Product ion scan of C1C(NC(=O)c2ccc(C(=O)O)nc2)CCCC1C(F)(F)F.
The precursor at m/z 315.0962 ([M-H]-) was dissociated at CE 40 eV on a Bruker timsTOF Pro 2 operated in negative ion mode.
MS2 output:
78.0352,100 [C5H4N-]
271.1051,58 [C13H14F3N2O-]
251.1001,31 [C13H13F2N2O-]
121.0427,22
124.0570,9 [C7H7FN-]
252.0985,3
188.0940,3
Ion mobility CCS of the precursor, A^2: 168.9
